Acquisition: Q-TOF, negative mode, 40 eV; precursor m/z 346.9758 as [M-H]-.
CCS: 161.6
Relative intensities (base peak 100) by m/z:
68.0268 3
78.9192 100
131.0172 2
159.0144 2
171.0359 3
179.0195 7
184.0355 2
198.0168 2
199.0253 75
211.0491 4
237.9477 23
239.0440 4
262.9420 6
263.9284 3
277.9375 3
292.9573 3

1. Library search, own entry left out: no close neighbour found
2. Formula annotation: C11H8BrF3N4O
3. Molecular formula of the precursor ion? C11H7BrF3N4O-
4. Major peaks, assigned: 237.9477 C7H4BrF3N-, 78.9192 Br-, 68.0268 C2H2N3-
5. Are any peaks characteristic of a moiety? 78.9192 = bromide
6. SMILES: O=C(Cn1ccnn1)Nc1ccc(Br)c(C(F)(F)F)c1
